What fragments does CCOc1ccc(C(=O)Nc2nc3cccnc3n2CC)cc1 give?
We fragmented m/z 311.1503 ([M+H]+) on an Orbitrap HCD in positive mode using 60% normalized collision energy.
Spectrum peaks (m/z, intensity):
Peak m/z: 149.059,121.028,111.044,65.038
rel. int.: 11,100,11,7
annotation: C9H9O2+,C7H5O2+,-,C5H5+
